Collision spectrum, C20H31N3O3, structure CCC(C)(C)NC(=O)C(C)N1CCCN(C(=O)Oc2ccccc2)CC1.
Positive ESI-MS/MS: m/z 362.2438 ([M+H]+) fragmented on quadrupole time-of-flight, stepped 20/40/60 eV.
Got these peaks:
362.245 51 [C20H32N3O3+], 292.166 7 [C15H22N3O3+], 247.145 100 [C14H19N2O2+], 240.208 6 [C13H26N3O+], 190.087 66 [C11H12NO2+], 153.103 6 [C8H13N2O+], 107.050 7 [C7H7O+], 77.039 14 [C6H5+]
Ion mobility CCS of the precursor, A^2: 193.6
